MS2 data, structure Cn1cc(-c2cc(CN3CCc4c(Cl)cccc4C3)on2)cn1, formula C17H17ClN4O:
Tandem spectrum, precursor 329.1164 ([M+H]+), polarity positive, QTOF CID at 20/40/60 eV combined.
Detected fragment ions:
w (0-5%) at m/z 178.042 [C10H9ClN+] 153.047 [C9H10Cl+] 145.089 [C10H11N+] 139.032 [C8H8Cl+] 134.072 [C7H8N3+] 108.057 [C5H6N3+].
m (5-30%) at m/z 329.117 [C17H18ClN4O+] 206.037 162.067 151.032 [C9H8Cl+] 144.082 [C10H10N+] 116.062 [C9H8+] 115.055 [C9H7+].
s (30-100%) at m/z 180.058 [C10H11ClN+].
Collision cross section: 183.8
